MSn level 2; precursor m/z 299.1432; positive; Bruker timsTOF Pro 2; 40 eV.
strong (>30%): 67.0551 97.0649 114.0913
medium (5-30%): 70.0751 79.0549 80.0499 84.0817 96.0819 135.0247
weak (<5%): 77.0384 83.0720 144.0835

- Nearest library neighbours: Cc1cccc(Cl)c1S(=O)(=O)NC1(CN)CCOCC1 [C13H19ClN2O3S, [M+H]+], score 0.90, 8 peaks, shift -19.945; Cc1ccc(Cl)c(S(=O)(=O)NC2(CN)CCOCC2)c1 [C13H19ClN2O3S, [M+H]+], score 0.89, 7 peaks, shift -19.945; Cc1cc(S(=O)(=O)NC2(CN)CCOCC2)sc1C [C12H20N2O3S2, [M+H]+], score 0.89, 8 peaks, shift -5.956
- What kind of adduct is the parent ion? [M+H]+
- Molecular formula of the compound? C14H22N2O3S
- Are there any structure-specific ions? 77.0384 = phenyl
- What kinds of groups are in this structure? primary amine; sulfonamide; benzene ring
- Common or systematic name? N-[4-(aminomethyl)oxan-4-yl]-2-ethylbenzene-1-sulfonamide
- Candidate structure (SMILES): CCc1ccccc1S(=O)(=O)NC1(CN)CCOCC1
